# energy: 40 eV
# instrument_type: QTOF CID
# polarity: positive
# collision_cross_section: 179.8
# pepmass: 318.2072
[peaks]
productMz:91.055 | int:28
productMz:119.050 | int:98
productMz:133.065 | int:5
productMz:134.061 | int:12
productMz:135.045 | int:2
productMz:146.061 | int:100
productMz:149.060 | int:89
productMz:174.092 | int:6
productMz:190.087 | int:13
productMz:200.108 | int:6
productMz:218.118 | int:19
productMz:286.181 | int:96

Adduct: [M+H]+
Neutral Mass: 317.1991
Precursor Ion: C19H28NO3+
Fragments: 286.181 C18H24NO2+; 149.060 C9H9O2+; 146.061 C9H8NO+; 119.050 C8H7O+; 91.055 C7H7+
Neutral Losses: CH4O (methanol) to 286.181
Diagnostic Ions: 91.055 = benzyl/tropylium
Formula: C19H27NO3
Rdbe: 7
Groups: amide, methoxy, benzene ring, piperidine
Smiles: COCc1ccccc1C(=O)N1CCC(OC2CCCC2)CC1
